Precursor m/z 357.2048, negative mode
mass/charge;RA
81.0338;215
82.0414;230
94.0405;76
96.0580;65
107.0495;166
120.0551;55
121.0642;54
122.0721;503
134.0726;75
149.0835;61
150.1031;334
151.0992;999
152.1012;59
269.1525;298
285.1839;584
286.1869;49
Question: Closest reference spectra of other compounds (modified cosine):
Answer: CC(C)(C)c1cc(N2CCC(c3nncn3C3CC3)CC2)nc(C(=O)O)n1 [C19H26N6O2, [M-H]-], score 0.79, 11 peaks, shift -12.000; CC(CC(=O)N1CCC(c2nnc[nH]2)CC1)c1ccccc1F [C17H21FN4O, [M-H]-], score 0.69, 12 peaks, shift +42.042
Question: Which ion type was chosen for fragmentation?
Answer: [M-H]-
Question: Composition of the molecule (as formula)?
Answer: C18H26N6O2
Question: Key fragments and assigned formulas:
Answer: 285.1839 C15H21N6-; 151.0992 C7H11N4-; 122.0721 C6H8N3-
Question: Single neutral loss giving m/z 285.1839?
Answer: C3H4O2
Question: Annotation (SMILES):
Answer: c1c(N2CCCC(c3nncn3CC)C2)nc(C(=O)O)nc1C(C)(C)C
Question: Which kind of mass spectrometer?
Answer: Bruker timsTOF Pro 2
Question: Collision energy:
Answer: 60 eV
Question: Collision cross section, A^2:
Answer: 195.4
